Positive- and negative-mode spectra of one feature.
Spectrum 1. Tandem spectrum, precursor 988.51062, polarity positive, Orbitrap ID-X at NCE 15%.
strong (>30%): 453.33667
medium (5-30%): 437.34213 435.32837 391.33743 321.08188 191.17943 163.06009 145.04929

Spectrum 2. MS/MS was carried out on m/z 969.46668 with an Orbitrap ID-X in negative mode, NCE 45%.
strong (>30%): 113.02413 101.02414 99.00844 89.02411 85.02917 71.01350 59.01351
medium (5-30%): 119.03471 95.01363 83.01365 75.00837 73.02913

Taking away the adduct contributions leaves 970.4768 from 988.51062 as [M+NH4]+, 970.4740 from 969.46668 as [M-H]-.
{"formula": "C48H74O20", "fragments": "from the [M+NH4]+ precursor, 321.08188 C12H17O10+, 163.06009 C6H11O5+, 145.04929 C6H9O4+", "class": "Lipids and lipid-like molecules > Prenol lipids > Terpene glycosides", "smiles": "CC1(C)CC2C3=CCC4C5(C)CCC(OC6OC(C(=O)O)C(O)C(O)C6OC6OC(CO)C(O)C(O)C6O)C(C)(C)C5CCC4(C)C3(C)C=CC2(C(=O)O)CC1OC1OC(CO)C(O)C(O)C1O"}
